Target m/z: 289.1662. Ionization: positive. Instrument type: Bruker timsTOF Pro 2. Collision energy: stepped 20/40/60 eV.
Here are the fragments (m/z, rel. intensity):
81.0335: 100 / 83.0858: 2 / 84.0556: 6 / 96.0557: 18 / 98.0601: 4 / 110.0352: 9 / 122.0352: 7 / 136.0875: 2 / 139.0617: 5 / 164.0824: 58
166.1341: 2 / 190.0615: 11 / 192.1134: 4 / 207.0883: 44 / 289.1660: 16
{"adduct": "[M+H]+", "precursor_ion": "C15H21N4O2+", "fragments": "207.0883 C9H11N4O2+; 164.0824 C8H10N3O+; 81.0335 C5H5O+", "formula": "C15H20N4O2", "name": "1-(1-cyclohexyl-1H-pyrazol-5-yl)-3-[(furan-3-yl)methyl]urea", "smiles": "O=C(NCc1ccoc1)Nc1ccnn1C1CCCCC1"}
